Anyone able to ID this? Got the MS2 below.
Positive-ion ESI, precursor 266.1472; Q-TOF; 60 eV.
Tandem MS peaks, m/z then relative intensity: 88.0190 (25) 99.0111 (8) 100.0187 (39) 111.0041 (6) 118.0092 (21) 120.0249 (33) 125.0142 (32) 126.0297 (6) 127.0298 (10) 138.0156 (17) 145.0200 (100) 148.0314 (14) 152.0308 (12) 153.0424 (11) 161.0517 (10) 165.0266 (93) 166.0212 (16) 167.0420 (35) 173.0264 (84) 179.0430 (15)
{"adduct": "[M+H]+", "formula": "C14H17F2N3", "smiles": "CN(C)C1CCN(c2c(F)cc(C#N)cc2F)CC1"}
